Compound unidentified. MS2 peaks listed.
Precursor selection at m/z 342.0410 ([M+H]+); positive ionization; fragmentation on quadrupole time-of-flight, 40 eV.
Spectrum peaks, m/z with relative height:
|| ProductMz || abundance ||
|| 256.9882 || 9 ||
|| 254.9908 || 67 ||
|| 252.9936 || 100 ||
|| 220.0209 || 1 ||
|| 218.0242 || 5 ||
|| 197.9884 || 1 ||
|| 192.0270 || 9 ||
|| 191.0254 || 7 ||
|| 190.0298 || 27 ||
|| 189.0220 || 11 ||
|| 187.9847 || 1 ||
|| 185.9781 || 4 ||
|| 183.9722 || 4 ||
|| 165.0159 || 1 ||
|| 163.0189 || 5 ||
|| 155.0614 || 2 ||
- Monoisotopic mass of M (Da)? 341.0334
- Which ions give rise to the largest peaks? 252.9936 C11H7Cl2N2O+; 189.0220 C10H6ClN2+
- Assign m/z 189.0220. C10H6ClN2+
- Loss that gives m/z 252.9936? C3H7NO2
- What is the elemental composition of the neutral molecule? C14H13Cl2N3O3
- In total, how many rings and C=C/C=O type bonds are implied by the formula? 9
- Annotation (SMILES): Cc1cc(C(=O)OC(C)C(N)=O)nn1-c1ccc(Cl)cc1Cl
